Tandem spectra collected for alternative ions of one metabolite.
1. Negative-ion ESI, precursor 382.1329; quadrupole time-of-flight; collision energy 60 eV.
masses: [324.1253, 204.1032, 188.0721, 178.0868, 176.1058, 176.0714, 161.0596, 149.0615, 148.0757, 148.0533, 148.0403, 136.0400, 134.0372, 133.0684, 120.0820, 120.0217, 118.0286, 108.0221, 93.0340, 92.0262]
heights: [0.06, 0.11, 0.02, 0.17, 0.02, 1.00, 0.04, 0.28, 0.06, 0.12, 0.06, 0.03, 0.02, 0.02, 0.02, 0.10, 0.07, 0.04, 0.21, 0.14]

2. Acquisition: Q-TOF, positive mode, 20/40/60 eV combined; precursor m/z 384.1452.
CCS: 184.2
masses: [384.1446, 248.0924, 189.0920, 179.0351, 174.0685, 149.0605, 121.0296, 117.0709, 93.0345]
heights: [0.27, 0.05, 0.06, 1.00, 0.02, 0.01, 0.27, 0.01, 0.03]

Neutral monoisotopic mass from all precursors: 383.1402 from 382.1329 as [M-H]-; 383.1379 from 384.1452 as [M+H]+.
{"formula": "C21H21NO6", "fragments": "from the [M+H]+ precursor, 248.0924 C13H14NO4+, 189.0920 C12H13O2+, 179.0351 C9H7O4+, 121.0296 C7H5O2+", "smiles": "O=C(O)COc1ccc(C(=O)N2CCCC2c2cccc3c2OCCO3)cc1", "name": "2-{4-[2-(2,3-dihydro-1,4-benzodioxin-5-yl)pyrrolidine-1-carbonyl]phenoxy}acetic acid"}
